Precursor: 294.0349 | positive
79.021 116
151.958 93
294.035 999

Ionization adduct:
[M+Na]+
Neutral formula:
C12H8F3NO3
MS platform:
Orbitrap ID-X
Energy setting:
30% (normalized)
